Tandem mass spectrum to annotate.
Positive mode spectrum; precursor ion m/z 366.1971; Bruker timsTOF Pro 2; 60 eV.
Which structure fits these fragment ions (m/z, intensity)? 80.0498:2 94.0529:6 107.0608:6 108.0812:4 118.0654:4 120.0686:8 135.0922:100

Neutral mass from [M+H]+: 366.1971 - 1.0073 = 365.1898 Da.
Taking C17H27N5O2S from the 42 candidates at 10 ppm (+3.5 ppm error, RDBE 7).
Peak-by-peak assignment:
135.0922 C8H11N2+, loss of C9H17N3O2S
120.0686 C7H8N2+, loss of C10H20N3O2S
118.0654 C8H8N+, loss of C9H20N4O2S
107.0608 C6H7N2+, loss of C11H21N3O2S
94.0529 C5H6N2+, loss of C12H22N3O2S
So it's Cc1nn(CC(C)C)c(C)c1S(=O)(=O)NCc1cn2c(n1)CCCC2, which fits C17H27N5O2S.
